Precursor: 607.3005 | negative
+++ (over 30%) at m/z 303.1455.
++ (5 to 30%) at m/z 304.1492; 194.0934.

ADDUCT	[2M-H]-
NEUTRAL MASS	304.1535
FORMULA	C15H20N4O3
FRAGMENTS	303.1455 C15H19N4O3-, 194.0934 C9H12N3O2-
SMILES	Cc1noc(C)c1CNC(=O)c1n[nH]c2c1CC(C)OC2C
INSTRUMENT	Bruker timsTOF Pro 2
COLLISION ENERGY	40 eV
CCS	252.1
